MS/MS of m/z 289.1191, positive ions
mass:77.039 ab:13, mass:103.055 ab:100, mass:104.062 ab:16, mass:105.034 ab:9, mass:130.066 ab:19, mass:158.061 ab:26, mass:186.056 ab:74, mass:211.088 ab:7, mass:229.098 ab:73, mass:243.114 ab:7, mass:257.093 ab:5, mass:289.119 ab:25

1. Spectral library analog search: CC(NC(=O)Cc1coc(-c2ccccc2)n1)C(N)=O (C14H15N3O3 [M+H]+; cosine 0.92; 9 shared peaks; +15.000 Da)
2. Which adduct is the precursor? [M+H]+
3. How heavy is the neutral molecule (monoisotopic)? 288.1110
4. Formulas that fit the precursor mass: C15H16N2O4 (+2.8 ppm), C11H20F3O3P (+5.6 ppm), C10H16F4N2O3 (+7.4 ppm), C15H19ClF2O (+8.9 ppm), C6H15F3N8S (+8.9 ppm); 38 CHNOPSFCl formulas within 10 ppm
5. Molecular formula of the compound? C15H16N2O4
6. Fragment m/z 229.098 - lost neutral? C2H4O2
7. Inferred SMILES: COC(=O)C(C)NC(=O)Cc1coc(-c2ccccc2)n1
8. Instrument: Bruker timsTOF Pro 2
9. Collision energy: stepped 20/40/60 eV
10. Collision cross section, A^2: 166.2
